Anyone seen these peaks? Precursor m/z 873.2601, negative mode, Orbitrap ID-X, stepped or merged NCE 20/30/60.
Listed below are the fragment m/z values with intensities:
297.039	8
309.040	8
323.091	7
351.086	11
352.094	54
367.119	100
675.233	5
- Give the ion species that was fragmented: [M+Cl]-
- Mass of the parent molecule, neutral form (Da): 838.2895
- Composition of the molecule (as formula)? C39H50O20
- What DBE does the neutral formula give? 15
- Molecule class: Flavonoids
- Candidate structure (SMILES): COc1ccc(-c2oc3c(CC=C(C)C)c(OC4OC(CO)C(O)C(O)C4O)cc(O)c3c(=O)c2OC2OC(C)C(O)C(OC3OC(CO)C(O)C(O)C3O)C2O)cc1
- Name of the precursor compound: Epimedin A1
- Has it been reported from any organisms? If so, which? Vancouveria hexandra
